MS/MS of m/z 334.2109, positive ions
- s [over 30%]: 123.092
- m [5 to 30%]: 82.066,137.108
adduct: [M+H]+
candidate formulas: C18H30ClF2N (+0.4 ppm), C16H26F3N3O (+2.5 ppm), C19H25F2N3 (+5.9 ppm), C9H23F4N9 (+7.1 ppm), C13H27N5O5 (+7.2 ppm); 17 CHNOPSFCl formulas within 10 ppm
formula: C16H26F3N3O
smiles: Cc1nn(C)c(C)c1CCC(=O)N(CC(C)(C)C)CC(F)(F)F
instrument: Bruker timsTOF Pro 2
collision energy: 60 eV
ccs: 176.1
